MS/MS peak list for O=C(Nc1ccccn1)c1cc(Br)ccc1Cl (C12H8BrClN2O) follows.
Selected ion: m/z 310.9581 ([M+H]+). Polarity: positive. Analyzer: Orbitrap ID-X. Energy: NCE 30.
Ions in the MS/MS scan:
78.0338 (3, C5H4N+), 96.0442 (50), 216.9052 (49, C7H3BrClO+), 292.9478 (100, C12H7BrClN2+), 310.9583 (38, C12H9BrClN2O+)
